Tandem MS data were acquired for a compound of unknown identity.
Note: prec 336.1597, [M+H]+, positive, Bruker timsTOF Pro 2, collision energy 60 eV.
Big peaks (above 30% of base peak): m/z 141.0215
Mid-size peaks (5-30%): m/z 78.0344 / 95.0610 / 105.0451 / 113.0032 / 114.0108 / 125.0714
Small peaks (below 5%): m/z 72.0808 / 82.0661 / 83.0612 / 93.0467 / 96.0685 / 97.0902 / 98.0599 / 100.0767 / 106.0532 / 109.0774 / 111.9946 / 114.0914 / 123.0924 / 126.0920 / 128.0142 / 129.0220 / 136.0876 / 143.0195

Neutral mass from [M+H]+: 336.1597 - 1.0073 = 335.1524 Da.
Of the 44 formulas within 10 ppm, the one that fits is C16H22ClN5O (+3.4 ppm, RDBE 8).
Proposed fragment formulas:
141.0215 C6H6ClN2+, loss of C10H17N3O
136.0876 C7H10N3+, loss of C9H13ClN2O
125.0714 C6H9N2O+, loss of C10H14ClN3
114.0914 C6H12NO+, loss of C10H11ClN4
114.0108 C5H5ClN+, loss of C11H18N4O
105.0451 C6H5N2+, loss of C10H18ClN3O
96.0685 C5H8N2+, loss of C11H15ClN3O
95.0610 C5H7N2+, loss of C11H16ClN3O
78.0344 C5H4N+, loss of C11H19ClN4O
Bond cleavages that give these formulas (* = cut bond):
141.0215 *CNc1ccncc1Cl
136.0876 *C(c1ccnn1C)N(*)CC
114.0914 *C1OCCN(CC)C1*
114.0108 *c1ccncc1Cl
These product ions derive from CCN1CCOC(CNc2ccncc2Cl)C1c1ccnn1C, molecular formula C16H22ClN5O.
